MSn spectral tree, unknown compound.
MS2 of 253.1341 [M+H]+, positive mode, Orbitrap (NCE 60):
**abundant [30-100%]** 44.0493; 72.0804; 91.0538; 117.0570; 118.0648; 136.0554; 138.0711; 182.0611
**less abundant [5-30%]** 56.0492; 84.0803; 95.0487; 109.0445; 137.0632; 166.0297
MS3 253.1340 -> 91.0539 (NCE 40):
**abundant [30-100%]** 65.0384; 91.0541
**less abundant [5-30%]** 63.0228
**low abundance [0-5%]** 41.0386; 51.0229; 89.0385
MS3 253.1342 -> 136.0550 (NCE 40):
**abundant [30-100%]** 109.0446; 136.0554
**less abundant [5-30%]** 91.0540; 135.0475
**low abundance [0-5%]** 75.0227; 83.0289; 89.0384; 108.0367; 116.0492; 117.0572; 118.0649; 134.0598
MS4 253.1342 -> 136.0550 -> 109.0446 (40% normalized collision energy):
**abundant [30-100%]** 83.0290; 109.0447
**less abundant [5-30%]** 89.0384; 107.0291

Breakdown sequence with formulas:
C13H18FN2O2+ -(C5H11NO2)-> C8H7FN+ -(CHN)-> C7H6F+
Formula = C13H17FN2O2
Smiles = c1(F)cc(C(=O)O)ccc1N1CCN(CC)CC1
